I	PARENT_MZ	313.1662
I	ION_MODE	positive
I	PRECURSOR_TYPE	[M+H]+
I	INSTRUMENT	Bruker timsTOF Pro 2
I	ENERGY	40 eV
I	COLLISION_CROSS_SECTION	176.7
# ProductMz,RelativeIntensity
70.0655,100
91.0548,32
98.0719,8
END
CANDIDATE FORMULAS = C17H20N4O2 (+1.0 ppm), C12H21ClN8 (+3.7 ppm), C13H28O6S (-5.6 ppm); 31 CHNOPSFCl formulas within 10 ppm
FORMULA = C17H20N4O2
RDBE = 10
GROUPS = amide, benzene ring, pyrrolidine, pyrazole
NAME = N-(3-methyl-1H-pyrazol-5-yl)-1-(2-phenylacetyl)pyrrolidine-2-carboxamide
SMILES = Cc1cc(NC(=O)C2CCCN2C(=O)Cc2ccccc2)[nH]n1
